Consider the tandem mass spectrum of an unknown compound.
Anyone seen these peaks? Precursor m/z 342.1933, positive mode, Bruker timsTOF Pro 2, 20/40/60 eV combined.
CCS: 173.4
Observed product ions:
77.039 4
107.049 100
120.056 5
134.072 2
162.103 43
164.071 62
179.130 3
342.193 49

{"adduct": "[M+H]+", "precursor_ion": "C18H24N5O2+", "diagnostic_ions": "107.049 = hydroxybenzyl, 77.039 = phenyl", "formula": "C18H23N5O2", "groups": "amide, secondary amine, aniline nitrogen, benzene ring, pyrrolidine", "smiles": "NC(=O)COc1ccc(CNCC2CCCN2c2cccnn2)cc1"}
